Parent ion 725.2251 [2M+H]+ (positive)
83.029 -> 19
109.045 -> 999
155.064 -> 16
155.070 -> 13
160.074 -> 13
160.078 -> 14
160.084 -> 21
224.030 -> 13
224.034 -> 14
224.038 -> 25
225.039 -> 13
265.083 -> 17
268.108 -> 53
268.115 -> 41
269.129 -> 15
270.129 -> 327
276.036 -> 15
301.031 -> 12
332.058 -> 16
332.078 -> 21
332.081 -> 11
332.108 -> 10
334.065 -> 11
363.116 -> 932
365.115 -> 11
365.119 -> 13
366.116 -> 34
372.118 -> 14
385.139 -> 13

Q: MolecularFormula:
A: C18H19FN2O3S
Q: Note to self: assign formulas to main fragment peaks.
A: 109.045 C7H6F+
Q: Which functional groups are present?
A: lactam; sulfonamide; benzene ring; aryl fluoride
Q: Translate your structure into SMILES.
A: C1CCC(=O)N1c1ccc(S(=O)(=O)N(C)Cc2ccccc2F)cc1
Q: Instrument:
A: Bruker timsTOF Pro 2
Q: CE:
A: stepped 20/40/60 eV
